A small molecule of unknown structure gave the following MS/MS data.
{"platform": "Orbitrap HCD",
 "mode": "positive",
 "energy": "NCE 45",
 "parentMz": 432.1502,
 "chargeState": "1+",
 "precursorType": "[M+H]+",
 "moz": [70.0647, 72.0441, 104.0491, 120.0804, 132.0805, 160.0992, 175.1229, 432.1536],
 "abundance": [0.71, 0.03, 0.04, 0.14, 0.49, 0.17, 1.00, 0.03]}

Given [M+H]+, one obtains M = 432.1502 - 1.0073 = 431.1429 Da.
96 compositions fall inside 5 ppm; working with C20H19F6N3O (-0.7 ppm; RDBE 10).
The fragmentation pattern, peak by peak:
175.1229 C11H15N2+, loss of C9H5F6NO
160.0992 C10H12N2+, loss of C10H8F6NO
132.0805 C9H10N+, loss of C11H10F6N2O
120.0804 C8H10N+, loss of C12H10F6N2O
70.0647 C4H8N+, loss of C16H12F6N2O
Fragment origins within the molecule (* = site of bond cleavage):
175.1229 *CN1CCN(c2ccccc2)CC1
160.0992 *N1CCN(c2ccccc2)CC1
In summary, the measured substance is O=C(CN1CCN(c2ccccc2)CC1)Nc1cc(C(F)(F)F)cc(C(F)(F)F)c1, of composition C20H19F6N3O.
